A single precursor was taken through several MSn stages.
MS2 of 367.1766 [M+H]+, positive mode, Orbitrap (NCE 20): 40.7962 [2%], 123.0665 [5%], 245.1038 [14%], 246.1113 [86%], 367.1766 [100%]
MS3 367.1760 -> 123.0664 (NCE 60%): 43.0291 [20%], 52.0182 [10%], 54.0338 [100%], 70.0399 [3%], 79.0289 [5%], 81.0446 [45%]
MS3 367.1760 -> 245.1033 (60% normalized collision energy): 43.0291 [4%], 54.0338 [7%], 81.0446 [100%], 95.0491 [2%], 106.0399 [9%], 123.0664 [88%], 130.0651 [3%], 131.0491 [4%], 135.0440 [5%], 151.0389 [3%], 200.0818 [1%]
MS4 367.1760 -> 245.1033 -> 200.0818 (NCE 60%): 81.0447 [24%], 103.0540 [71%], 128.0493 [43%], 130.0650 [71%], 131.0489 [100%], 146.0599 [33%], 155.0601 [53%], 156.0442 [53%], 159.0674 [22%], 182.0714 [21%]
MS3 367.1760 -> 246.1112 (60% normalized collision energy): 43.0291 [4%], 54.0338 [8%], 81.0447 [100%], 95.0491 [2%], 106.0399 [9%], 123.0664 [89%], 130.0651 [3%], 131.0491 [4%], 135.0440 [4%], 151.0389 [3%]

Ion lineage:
C20H23N4O3+ -(C15H16O3)-> C5H7N4+
C20H23N4O3+ -(C8H10O)-> C12H13N4O2+ -(CH3NO)-> C11H10N3O+
C20H23N4O3+ -(C8H9O)-> C12H14N4O2+
formula: C20H22N4O3
class: Anisoles
smiles: COc1ccc(COc2ccc(Cc3cnc(N)nc3N)cc2OC)cc1
